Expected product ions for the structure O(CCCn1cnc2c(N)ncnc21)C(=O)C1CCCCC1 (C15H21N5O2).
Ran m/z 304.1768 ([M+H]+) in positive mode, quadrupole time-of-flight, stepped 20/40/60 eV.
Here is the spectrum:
s (above 30% of base peak): 83.0856 [C6H11+], 194.1044 [C8H12N5O+], 304.1773 [C15H22N5O2+] | m (5-30%): 111.0807 [C7H11O+], 136.0623 [C5H6N5+], 169.1230 [C10H17O2+], 176.0939 [C8H10N5+] | w (below 5%): 119.0357 [C5H3N4+], 148.0622 [C6H6N5+]
CCS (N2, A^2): 175.7
